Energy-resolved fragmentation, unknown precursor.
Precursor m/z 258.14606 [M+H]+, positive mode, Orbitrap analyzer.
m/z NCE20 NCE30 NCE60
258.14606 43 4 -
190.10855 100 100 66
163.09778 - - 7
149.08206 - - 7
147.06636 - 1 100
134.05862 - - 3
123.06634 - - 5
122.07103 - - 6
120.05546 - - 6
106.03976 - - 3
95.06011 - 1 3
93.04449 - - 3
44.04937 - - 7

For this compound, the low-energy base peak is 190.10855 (C9H12N5+) and the high-energy base peak is 147.06636 (C7H7N4+).
{"fragments": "190.10855 C9H12N5+, 147.06636 C7H7N4+", "formula": "C12H15N7", "smiles": "Cc1nc(NCCn2cccn2)c2cnn(C)c2n1"}
